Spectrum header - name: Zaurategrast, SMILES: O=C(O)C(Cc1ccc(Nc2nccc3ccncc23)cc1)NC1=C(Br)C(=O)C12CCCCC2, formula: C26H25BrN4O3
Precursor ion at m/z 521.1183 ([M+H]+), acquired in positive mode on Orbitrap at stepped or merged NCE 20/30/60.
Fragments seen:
#m/z  RelativeIntensity
234.103  1000
413.197  255
248.118  243
263.129  200
123.080  162
246.103  140
233.095  111
521.118  106
95.085  105
235.110  76
79.054  69
220.087  61
